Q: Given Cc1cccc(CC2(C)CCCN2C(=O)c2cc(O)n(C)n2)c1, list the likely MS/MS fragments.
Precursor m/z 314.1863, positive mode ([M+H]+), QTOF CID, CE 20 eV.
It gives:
<mz>81.070</mz><i>4</i>
<mz>105.070</mz><i>16</i>
<mz>119.086</mz><i>2</i>
<mz>125.035</mz><i>59</i>
<mz>131.086</mz><i>12</i>
<mz>142.062</mz><i>56</i>
<mz>154.062</mz><i>24</i>
<mz>173.133</mz><i>47</i>
<mz>190.159</mz><i>4</i>
<mz>314.187</mz><i>100</i>
